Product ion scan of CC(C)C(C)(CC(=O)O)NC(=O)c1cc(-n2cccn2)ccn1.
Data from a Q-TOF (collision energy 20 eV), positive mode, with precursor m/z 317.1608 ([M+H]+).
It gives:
LARGE, 30-100%:
189.078 [C9H9N4O+]
MEDIUM, 5-30%:
111.081 [C7H11O+], 172.051 [C9H6N3O+], 257.140 [C14H17N4O+], 317.161 [C16H21N4O3+]
SMALL, 0-5%:
83.086 [C6H11+], 144.056 [C8H6N3+], 299.151 [C16H19N4O2+]
Ion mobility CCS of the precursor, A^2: 175.5
